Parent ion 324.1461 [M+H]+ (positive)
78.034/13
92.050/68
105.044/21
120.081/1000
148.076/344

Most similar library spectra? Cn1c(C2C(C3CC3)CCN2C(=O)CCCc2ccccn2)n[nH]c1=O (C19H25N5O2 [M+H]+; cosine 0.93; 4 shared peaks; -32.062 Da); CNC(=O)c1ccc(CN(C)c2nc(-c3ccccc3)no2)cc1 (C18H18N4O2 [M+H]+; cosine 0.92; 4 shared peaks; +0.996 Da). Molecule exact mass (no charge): 323.1382. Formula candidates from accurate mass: C17H17N5O2 (+1.9 ppm), C15H22N3O3P (-3.3 ppm), C13H25NO6S (-4.4 ppm); 34 CHNOPSFCl formulas within 10 ppm. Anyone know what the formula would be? C17H17N5O2. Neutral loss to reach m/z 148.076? C8H8N4O. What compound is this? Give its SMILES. c1ccc(CCCC(=O)NCc2nc(-c3ccccn3)no2)nc1. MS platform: Bruker timsTOF Pro 2. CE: 40 eV. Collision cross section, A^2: 167.7.
